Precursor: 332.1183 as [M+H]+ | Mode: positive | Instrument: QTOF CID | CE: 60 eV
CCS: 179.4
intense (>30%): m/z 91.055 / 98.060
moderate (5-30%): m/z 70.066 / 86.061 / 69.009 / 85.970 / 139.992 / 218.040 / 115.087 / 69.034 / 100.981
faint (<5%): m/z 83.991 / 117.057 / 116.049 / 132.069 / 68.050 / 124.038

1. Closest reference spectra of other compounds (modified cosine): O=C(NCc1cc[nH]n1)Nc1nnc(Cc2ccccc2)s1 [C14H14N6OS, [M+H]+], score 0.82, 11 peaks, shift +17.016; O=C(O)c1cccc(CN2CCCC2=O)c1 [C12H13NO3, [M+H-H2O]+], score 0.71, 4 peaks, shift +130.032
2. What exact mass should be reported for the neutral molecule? 331.1103
3. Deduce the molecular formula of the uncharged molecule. C15H17N5O2S
4. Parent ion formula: C15H18N5O2S+
5. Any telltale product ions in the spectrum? 91.055 = benzyl/tropylium, 70.066 = pyrrolinium (proline/pyrrolidine immonium)
6. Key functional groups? amide, urea, benzene ring, pyrrolidine
7. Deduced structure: NC(=O)C1CCN(C(=O)Nc2nnc(Cc3ccccc3)s2)C1
